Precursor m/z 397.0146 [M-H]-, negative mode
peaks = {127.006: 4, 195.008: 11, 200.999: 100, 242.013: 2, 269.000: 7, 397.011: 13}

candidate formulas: C13H13F3N2O5S2 (+0.2 ppm), C16H10ClF3N4OS (+0.7 ppm), C14H6F4N6O2S (+2.4 ppm), C11H15N2O10PS (+8.5 ppm); 250 CHNOPSFCl formulas within 10 ppm
formula: C16H10ClF3N4OS
fragments: 269.000 C11H4F3N2OS-
smiles: Cc1ncc(Cl)c(C(=O)Nc2nc(-c3ccccc3C(F)(F)F)cs2)n1
name: 5-chloro-2-methyl-N-{4-[2-(trifluoromethyl)phenyl]-1,3-thiazol-2-yl}pyrimidine-4-carboxamide
instrument: Bruker timsTOF Pro 2
collision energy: 40 eV
ccs: 189.2
